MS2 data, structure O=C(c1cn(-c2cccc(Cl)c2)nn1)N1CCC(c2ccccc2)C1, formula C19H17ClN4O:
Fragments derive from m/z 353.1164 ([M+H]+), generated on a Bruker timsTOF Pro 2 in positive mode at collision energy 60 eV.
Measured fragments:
91.055 100 / 111.000 50 / 123.000 30 / 129.070 27 / 150.011 66 / 178.006 49 / 180.022 50
CCS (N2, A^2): 188.6
